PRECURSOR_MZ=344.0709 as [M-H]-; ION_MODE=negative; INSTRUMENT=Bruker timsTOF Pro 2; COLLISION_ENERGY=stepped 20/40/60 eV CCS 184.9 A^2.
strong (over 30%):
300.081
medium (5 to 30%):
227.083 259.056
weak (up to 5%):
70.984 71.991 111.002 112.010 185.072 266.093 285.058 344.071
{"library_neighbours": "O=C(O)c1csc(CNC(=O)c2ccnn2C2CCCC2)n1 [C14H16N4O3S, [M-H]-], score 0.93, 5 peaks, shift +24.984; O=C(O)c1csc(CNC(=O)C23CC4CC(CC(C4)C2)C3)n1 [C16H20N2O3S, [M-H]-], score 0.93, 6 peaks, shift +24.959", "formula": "C16H15N3O4S", "fragments": "300.081 C15H14N3O2S-, 259.056 C13H11N2O2S-", "neutral_losses": "CO2 (carbon dioxide) to 300.081", "smiles": "CN1C(=O)CCc2cc(C(=O)NCc3nc(C(=O)O)cs3)ccc21"}
